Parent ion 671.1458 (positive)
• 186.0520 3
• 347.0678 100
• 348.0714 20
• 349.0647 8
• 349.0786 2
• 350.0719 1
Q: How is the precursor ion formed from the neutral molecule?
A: [2M+Na]+
Q: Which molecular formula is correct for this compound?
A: C14H16N2O5S
Q: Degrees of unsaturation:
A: 8
Q: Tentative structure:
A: COc1cc(-c2nnc(SCC3COCO3)o2)ccc1OC
Q: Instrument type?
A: Bruker timsTOF Pro 2
Q: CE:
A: 40 eV
Q: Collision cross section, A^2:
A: 243.7
